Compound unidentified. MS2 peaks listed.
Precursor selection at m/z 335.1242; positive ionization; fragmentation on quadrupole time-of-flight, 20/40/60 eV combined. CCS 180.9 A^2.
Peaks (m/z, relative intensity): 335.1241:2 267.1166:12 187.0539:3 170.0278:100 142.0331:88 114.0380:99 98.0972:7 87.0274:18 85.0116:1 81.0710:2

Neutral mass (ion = [M+H]+): 335.1242 - 1.0073 = 334.1169 Da.
Note: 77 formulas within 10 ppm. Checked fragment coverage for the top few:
C11H21F3N2O4S -1.5 ppm, 99%
C14H20F2N2O3S +2.0 ppm, 100%
C10H19FN8S2 +3.3 ppm, 100%
C14H23FN2O2S2 -4.7 ppm, 100%
Coverage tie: C14H20F2N2O3S and C10H19FN8S2. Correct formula C14H20F2N2O3S, mass error +2.0 ppm, RDBE 5.
Main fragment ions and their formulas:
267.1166 C13H19N2O2S+, loss of CH2F2O
187.0539 C7H11N2O2S+, loss of C7H10F2O
98.0972 C6H12N+, loss of C8H9F2NO3S
Structure: c1(C)c(C)sc(=O)n1CC(=O)NC1CCC(OC(F)F)CC1 (C14H20F2N2O3S).
